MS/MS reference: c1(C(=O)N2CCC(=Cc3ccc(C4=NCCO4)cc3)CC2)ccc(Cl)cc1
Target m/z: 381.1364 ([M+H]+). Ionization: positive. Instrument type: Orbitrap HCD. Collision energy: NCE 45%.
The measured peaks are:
# Dominant (>30%)
138.9943 [C7H4ClO+]	183.0805 [C13H11O+]	226.1230 [C15H16NO+]
# Intermediate (5-30%)
214.1229 [C14H16NO+]	155.0853 [C12H11+]
# Minor (<5%)
381.1373 [C22H22ClN2O2+]	160.0756 [C10H10NO+]	212.1072 [C14H14NO+]	213.1151	72.0441 [C3H6NO+]
